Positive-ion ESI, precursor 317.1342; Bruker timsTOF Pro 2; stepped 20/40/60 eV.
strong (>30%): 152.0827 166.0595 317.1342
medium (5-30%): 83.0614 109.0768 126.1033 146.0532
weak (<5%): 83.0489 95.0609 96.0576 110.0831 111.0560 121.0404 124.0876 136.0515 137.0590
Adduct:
[M+H]+
Composition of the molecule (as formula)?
C12H15F3N6O
Predicted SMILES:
Cc1nn(C)c(C)c1NC(=O)Nc1ccn(CC(F)(F)F)n1
Structure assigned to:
1-[1-(2,2,2-trifluoroethyl)-1H-pyrazol-3-yl]-3-(1,3,5-trimethyl-1H-pyrazol-4-yl)urea
